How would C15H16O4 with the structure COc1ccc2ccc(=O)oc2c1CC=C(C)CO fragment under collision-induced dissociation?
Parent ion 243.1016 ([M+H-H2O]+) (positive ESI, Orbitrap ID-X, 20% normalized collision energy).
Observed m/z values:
strong (>30%): 189.055 [C11H9O3+] 243.102 [C15H15O3+] 201.055 [C12H9O3+] 187.039 [C11H7O3+]
medium (5-30%): 175.039 [C10H7O3+] 173.060 [C11H9O2+] 159.044 [C10H7O2+] 69.070 [C5H9+] 57.070 [C4H9+] 203.070 [C12H11O3+] 215.070 [C13H11O3+]
weak (<5%): 131.049 [C9H7O+] 187.075 [C12H11O2+] 228.078 [C14H12O3+] 67.054 [C5H7+] 201.091 [C13H13O2+] 215.107 [C14H15O2+] 212.083 [C14H12O2+] 211.076 [C14H11O2+] 177.055 [C10H9O3+]
